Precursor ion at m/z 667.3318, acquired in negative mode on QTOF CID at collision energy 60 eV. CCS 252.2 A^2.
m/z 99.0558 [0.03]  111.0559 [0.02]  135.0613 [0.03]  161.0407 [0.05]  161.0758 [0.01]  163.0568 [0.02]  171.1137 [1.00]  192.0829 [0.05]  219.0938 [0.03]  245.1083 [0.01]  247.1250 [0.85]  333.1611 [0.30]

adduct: [2M-H]-
formula: C18H23FN2O3
precursor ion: C36H45F2N4O6-
fragments: 247.1250 C14H16FN2O-; 192.0829 C11H11FNO-; 171.1137 C8H15N2O2-
smiles: CC(CC(=O)O)N1CCN(C(=O)C2CCc3cc(F)ccc32)CC1
